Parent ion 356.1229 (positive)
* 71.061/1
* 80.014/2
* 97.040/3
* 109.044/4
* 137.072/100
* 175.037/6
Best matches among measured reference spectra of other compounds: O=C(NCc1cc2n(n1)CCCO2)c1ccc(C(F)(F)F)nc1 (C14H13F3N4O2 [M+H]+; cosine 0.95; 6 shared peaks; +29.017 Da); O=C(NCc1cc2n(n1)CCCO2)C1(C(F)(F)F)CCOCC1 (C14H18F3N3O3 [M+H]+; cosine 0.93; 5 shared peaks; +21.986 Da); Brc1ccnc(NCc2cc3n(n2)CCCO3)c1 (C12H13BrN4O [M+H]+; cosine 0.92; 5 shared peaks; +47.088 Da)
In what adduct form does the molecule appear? [M+H]+
Molecular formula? C16H16F3N3O3
Structural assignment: FC(F)(F)Oc1cccc(CC(=O)NCc2cc3n(n2)CCCO3)c1
Instrument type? Bruker timsTOF Pro 2
CE: 60 eV
CCS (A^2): 175.4
